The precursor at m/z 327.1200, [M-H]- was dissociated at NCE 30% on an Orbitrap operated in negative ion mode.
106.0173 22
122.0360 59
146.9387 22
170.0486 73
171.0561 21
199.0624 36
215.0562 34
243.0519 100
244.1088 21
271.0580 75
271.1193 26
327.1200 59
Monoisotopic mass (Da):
328.1284
Candidate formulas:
C14H26ClFO3S (-0.7 ppm), C17H25ClO2S (+2.7 ppm), C15H16N6O3 (-3.4 ppm), C14H24Cl2F2N2 (-3.6 ppm), C13H25ClO7 (-4.9 ppm); 30 CHNOPSFCl formulas within 5 ppm
Formula:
C15H16N6O3
Annotated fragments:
271.0580 C11H7N6O3-; 244.1088 C13H14N3O2-
Name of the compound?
IOX4
Structure, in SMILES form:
CC(C)(C)OC(=O)c1ccc(-n2[nH]cc(-n3ccnn3)c2=O)nc1
